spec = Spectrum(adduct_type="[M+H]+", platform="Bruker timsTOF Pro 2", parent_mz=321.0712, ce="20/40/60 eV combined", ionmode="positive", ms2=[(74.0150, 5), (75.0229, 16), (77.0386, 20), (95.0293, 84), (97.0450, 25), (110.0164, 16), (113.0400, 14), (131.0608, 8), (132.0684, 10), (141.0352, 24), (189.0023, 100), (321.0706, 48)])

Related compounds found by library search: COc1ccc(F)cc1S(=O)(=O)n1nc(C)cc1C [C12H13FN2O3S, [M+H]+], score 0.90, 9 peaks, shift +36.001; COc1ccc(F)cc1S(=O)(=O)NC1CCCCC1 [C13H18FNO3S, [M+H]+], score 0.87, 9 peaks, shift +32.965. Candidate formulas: C15H13FN2O3S (+2.6 ppm), C23H12S (-6.4 ppm), C9H16Cl2F2N4O2 (+6.5 ppm); 90 CHNOPSFCl formulas within 10 ppm. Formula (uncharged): C15H13FN2O3S. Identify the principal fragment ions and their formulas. 189.0023 C7H6FO3S+, 97.0450 C6H6F+, 95.0293 C6H4F+, 77.0386 C6H5+, 75.0229 C6H3+. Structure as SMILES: COc1cc(F)ccc1S(=O)(=O)n1c(C)nc2ccccc21. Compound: 1-(4-fluoro-2-methoxybenzenesulfonyl)-2-methyl-1H-1,3-benzodiazole.
